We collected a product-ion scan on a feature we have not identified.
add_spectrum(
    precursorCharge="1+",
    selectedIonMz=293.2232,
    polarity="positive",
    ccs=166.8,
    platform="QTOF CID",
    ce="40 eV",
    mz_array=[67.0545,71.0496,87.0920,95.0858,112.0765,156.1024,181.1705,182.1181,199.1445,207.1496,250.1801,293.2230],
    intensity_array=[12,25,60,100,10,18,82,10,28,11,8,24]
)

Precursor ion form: [M+H]+
Q: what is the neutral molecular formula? C17H28N2O2
Which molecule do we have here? 1-(4-{bicyclo[2.2.1]heptan-2-yl}piperazin-1-yl)-2-(oxolan-2-yl)ethan-1-one
Tentative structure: O=C(CC1CCCO1)N1CCN(C2CC3CCC2C3)CC1
